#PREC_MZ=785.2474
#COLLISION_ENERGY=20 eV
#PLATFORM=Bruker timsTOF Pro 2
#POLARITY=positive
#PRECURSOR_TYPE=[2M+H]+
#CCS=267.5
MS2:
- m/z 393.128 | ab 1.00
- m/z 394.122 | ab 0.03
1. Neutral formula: C17H15F3N6O2
2. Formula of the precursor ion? C34H31F6N12O4+
